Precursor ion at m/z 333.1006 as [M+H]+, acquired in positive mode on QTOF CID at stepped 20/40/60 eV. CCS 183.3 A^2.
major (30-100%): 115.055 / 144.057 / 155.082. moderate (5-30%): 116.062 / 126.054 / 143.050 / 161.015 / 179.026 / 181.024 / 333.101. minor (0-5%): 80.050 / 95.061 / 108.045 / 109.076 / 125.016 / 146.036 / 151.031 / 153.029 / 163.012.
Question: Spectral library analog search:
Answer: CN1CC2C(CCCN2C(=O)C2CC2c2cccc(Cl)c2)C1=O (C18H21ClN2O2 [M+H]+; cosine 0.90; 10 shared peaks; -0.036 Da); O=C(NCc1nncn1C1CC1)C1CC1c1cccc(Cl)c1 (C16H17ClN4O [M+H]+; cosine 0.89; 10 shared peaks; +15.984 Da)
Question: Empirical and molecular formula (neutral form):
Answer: C17H17ClN2O3
Question: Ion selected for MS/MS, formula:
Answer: C17H18ClN2O3+
Question: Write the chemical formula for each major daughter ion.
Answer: 155.082 C7H11N2O2+; 116.062 C9H8+; 115.055 C9H7+
Question: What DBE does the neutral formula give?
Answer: 10
Question: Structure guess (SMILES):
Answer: O=C(C1CC1c1cccc(Cl)c1)N1CC(c2cc(CO)on2)C1
Question: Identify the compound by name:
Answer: rac-(3-{1-[(1R,2R)-2-(3-chlorophenyl)cyclopropanecarbonyl]azetidin-3-yl}-1,2-oxazol-5-yl)methanol
